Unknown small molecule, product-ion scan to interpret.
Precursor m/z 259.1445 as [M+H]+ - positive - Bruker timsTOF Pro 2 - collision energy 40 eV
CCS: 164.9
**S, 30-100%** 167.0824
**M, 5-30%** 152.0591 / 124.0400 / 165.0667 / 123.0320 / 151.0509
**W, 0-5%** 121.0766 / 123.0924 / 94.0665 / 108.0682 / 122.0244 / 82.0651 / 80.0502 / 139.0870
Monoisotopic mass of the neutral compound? 258.1368
Precursor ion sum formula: C15H19N2O2+
Determine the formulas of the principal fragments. 167.0824 C8H11N2O2+; 152.0591 C7H8N2O2+; 124.0400 C6H6NO2+
Deduce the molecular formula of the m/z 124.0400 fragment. C6H6NO2+
Neutral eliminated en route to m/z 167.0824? C7H8
Empirical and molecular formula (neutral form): C15H18N2O2
Determine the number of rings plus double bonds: 8
Functional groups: ester; aniline nitrogen; pyridine; alkyne
Output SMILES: C#CCC(OC(=O)c1ccnc(N(C)C)c1)C1CC1
